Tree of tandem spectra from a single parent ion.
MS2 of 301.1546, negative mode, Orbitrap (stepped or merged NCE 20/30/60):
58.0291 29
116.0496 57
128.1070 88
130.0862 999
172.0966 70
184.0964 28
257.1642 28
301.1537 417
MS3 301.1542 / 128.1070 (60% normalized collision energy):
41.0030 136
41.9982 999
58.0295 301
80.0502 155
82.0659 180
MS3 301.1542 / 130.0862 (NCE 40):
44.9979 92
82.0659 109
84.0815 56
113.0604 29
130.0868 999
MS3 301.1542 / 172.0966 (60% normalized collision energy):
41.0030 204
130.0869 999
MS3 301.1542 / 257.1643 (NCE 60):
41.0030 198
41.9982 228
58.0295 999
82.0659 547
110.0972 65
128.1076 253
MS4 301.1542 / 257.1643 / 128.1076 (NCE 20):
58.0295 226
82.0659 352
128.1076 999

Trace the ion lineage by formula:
C17H21N2O3-, minus C9H7N gives C8H14NO3-
C17H21N2O3-, minus CO2 gives C16H21N2O-, minus C9H7N gives C7H14NO-
Q: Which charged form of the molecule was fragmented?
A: [M-H]-
Q: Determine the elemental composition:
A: C17H22N2O3
Q: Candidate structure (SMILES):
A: CCCCC(NC(=O)CCc1c[nH]c2ccccc12)C(=O)O
